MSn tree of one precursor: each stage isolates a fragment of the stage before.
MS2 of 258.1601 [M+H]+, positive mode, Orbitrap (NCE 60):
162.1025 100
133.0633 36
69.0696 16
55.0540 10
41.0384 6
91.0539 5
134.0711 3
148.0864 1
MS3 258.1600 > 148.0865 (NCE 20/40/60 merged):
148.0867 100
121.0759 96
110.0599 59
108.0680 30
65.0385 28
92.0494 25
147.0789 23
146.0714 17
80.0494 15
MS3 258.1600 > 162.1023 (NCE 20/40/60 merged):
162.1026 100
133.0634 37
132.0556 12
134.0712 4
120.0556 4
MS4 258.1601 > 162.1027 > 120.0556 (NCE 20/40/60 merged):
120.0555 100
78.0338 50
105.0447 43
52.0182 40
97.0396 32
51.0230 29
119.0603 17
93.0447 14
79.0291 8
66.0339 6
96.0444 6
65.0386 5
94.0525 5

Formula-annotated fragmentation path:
C15H20N3O+ -(C7H10O)-> C8H10N3+
C15H20N3O+ -(C6H8O)-> C9H12N3+ -(C3H6)-> C6H6N3+
formula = C15H19N3O
smiles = CC(C(=O)N1c2ccncc2N2CCC1C2)C1CC1
name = 2-cyclopropyl-1-{1,4,8-triazatricyclo[7.2.1.0,2,7]dodeca-2,4,6-trien-8-yl}propan-1-one
